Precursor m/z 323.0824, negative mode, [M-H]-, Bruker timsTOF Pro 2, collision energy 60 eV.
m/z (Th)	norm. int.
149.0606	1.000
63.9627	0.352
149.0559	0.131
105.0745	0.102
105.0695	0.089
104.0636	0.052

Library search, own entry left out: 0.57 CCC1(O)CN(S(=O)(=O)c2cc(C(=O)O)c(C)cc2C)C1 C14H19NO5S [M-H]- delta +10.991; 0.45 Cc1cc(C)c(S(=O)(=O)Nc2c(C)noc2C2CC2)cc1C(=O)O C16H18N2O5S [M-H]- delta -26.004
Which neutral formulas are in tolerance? C13H16N4O4S (+1.4 ppm), C13H14ClFN6O (-1.5 ppm), C9H9F5N8 (+8.2 ppm), C15H20ClF3S (-9.1 ppm); 72 CHNOPSFCl formulas within 10 ppm
Write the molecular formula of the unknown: C13H16N4O4S
Peak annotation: 149.0606 C9H9O2-; 105.0695 C8H9-; 63.9627 O2S-
In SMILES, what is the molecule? Cc1cc(C)c(S(=O)(=O)Nc2nnn(C)c2C)cc1C(=O)O
